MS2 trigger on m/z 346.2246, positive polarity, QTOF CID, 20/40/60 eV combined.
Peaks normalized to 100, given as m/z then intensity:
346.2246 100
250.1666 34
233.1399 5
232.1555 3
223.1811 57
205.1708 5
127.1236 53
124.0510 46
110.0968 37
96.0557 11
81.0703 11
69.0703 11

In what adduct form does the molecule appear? [M+H]+. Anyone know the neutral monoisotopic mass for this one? 345.2165. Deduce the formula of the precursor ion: C18H28N5O2+. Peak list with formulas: 250.1666 C12H20N5O+, 223.1811 C13H23N2O+, 127.1236 C7H15N2+, 124.0510 C5H6N3O+, 110.0968 C7H12N+, 96.0557 C4H6N3+, 81.0703 C6H9+, 69.0703 C5H9+. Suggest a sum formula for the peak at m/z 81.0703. C6H9+. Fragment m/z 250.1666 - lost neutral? C6H8O. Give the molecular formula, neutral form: C18H27N5O2. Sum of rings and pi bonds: 8. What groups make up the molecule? amide, pyrrolidine. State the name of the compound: N-{2-[2-(3-methyl-1H-1,2,4-triazol-5-yl)acetyl]-octahydrocyclopenta[c]pyrrol-4-yl}cyclopentanecarboxamide. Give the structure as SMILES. Cc1n[nH]c(CC(=O)N2CC3CCC(NC(=O)C4CCCC4)C3C2)n1.
